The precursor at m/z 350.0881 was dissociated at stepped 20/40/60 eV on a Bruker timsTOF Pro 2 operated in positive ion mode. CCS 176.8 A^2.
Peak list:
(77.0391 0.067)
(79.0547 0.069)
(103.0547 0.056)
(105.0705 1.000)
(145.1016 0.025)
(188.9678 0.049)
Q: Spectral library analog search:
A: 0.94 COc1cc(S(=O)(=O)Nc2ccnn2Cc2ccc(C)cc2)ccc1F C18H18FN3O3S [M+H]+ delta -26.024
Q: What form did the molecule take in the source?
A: [M+H]+
Q: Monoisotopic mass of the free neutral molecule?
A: 349.0806
Q: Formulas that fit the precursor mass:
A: C9H21ClFN5O2S2 (-0.3 ppm), C17H19NO3S2 (+0.5 ppm), C12H14F3N5O2S (-3.5 ppm); 96 CHNOPSFCl formulas within 10 ppm
Q: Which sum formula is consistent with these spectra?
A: C17H19NO3S2
Q: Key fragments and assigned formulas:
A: 188.9678 C6H5O3S2+; 105.0705 C8H9+; 103.0547 C8H7+; 79.0547 C6H7+; 77.0391 C6H5+
Q: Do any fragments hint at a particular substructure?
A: 77.0391 = phenyl
Q: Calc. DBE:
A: 9
Q: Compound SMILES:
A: Cc1cccc(CN(C(=O)c2sccc2S(C)(=O)=O)C2CC2)c1
